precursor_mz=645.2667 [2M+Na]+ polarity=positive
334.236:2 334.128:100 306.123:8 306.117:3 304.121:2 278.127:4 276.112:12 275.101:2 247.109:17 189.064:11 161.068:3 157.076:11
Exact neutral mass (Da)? 311.1382. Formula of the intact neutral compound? C16H17N5O2. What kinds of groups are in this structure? benzene ring. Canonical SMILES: Cc1ccc(-c2noc(-c3cn(CC4(C)COC4)nn3)n2)cc1. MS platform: Bruker timsTOF Pro 2. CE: 60 eV. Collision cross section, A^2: 255.4.
